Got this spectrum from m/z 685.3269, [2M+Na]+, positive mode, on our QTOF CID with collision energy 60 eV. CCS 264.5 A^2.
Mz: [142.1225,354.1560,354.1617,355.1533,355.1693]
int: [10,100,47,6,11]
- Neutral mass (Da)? 331.1696
- What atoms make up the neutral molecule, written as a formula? C18H22FN3O2
- SMILES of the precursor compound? Cc1cc(CNC(=O)C2CCCN(Cc3cccc(F)c3)C2)no1
- What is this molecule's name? 1-[(3-fluorophenyl)methyl]-N-[(5-methyl-1,2-oxazol-3-yl)methyl]piperidine-3-carboxamide
